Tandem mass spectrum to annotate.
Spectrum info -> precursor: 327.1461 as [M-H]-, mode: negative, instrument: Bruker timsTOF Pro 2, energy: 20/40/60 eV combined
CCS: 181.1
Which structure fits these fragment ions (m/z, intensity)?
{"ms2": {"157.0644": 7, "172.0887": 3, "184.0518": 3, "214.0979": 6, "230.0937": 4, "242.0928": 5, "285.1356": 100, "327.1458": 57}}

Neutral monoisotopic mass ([M-H]-): 327.1461 + 1.0073 = 328.1534 Da
With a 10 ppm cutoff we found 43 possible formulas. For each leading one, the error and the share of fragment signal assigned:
C17H20N4O3 -0.5 ppm, 100%
C9H24N6O5S +1.5 ppm, 100%
C13H16N10O +7.7 ppm, 100%
C17H20N4O3 and C13H16N10O tie on the fragments. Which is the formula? C17H20N4O3 (-0.5 ppm, RDBE 10).
Going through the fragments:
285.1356 C15H17N4O2-, loss of ketene (C2H2O)
242.0928 C13H12N3O2-, loss of C4H7NO
230.0937 C12H12N3O2-, loss of C5H7NO
214.0979 C12H12N3O-, loss of C5H7NO2
184.0518 C10H6N3O-, loss of C7H13NO2
Fragment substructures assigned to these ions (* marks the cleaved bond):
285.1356 *N1CCOC(C(=O)Nc2cn(C)nc2-c2ccccc2)C1
230.0937 *OC(*)C(=O)Nc1cn(C)nc1-c1ccccc1
214.0979 *C(*)C(=O)Nc1cn(C)nc1-c1ccccc1
184.0518 *C(=O)Nc1cn(*)nc1-c1ccccc1
The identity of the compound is CC(=O)N1CCOC(C(=O)Nc2cn(C)nc2-c2ccccc2)C1, formula C17H20N4O3.
